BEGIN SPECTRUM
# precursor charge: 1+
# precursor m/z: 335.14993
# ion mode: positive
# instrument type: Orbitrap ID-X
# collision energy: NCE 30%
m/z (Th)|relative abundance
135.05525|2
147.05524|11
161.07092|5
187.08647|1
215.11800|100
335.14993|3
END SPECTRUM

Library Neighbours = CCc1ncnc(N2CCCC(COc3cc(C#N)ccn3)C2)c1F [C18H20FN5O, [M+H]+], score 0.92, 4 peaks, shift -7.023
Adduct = [M+H]+
Neutral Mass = 334.1430
Candidate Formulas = C19H18N4O2 (-1.0 ppm), C12H23F4N2O2P (-2.0 ppm), C14H26F4S2 (+4.3 ppm); 28 CHNOPSFCl formulas within 5 ppm
Formula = C19H18N4O2
Fragments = 215.11800 C13H15N2O+, 161.07092 C9H9N2O+, 147.05524 C8H7N2O+
Smiles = N#Cc1ccnc(OCC2CCN(c3nc4ccccc4o3)CC2)c1
